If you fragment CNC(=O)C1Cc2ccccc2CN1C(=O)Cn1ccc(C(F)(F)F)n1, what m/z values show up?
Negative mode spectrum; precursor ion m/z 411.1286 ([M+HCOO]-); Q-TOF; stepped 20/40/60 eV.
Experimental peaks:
mass/charge,rel. int.,assignment
115.054,0.02,C9H7-
129.027,0.23,C5H3F2N2-
135.017,0.13,C4H2F3N2-
149.033,0.05,C5H4F3N2-
158.061,0.09,C10H8NO-
172.076,0.05,C11H10NO-
215.083,1.00,C12H11N2O2-
365.124,0.15,C17H16F3N4O2-
